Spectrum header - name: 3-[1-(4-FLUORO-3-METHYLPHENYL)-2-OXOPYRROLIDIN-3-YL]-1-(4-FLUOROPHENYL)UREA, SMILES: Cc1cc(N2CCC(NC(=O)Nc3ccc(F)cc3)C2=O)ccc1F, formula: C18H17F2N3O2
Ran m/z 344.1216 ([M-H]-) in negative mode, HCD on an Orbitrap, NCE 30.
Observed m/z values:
m_z <- c(344.121, 233.072, 193.077, 190.066, 187.050, 177.082, 163.067, 158.041, 124.056, 110.041, 41.998, 40.019)
relInt <- c(27, 88, 3, 5, 3, 39, 5, 3, 3, 100, 12, 3)
